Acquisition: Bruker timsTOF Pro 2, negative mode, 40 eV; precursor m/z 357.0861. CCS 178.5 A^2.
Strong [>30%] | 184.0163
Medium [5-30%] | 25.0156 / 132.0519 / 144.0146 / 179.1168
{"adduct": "[M+HCOO]-", "formula": "C14H17ClN2O4", "fragments": "184.0163 C8H7ClNO2-", "smiles": "COc1cc(C(=O)N2CC(OC)CC2C(N)=O)ccc1Cl"}
